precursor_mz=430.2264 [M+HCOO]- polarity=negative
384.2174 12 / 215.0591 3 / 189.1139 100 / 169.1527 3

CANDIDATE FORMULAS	C21H28FN5O (+1.1 ppm), C14H36N5O3PS (+1.4 ppm), C21H31N5S (-4.7 ppm), C17H34ClF2N3O2 (-6.7 ppm); 42 CHNOPSFCl formulas within 10 ppm
FORMULA	C21H28FN5O
NAME	1-{2-[1-({6-[(cyclopropylmethyl)amino]pyrimidin-4-yl}amino)ethyl]-4-fluorophenyl}piperidin-4-ol
SMILES	CC(Nc1cc(NCC2CC2)ncn1)c1cc(F)ccc1N1CCC(O)CC1
INSTRUMENT	Bruker timsTOF Pro 2
COLLISION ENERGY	40 eV
CCS	215.5
